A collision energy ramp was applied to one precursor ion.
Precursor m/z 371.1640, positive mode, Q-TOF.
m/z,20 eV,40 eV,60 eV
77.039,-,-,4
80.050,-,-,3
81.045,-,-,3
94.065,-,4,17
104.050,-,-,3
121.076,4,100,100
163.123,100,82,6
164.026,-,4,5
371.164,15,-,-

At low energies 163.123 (C10H15N2+) dominates the spectrum; 121.076 (C7H9N2+) does so at high energies.
ADDUCT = [M+H]+
FRAGMENTS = 163.123 C10H15N2+; 121.076 C7H9N2+; 94.065 C6H8N+
FORMULA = C20H23ClN4O
SMILES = CC(C)n1cc2c(n1)C(NC(=O)Cc1c[nH]c3cccc(Cl)c13)CCC2
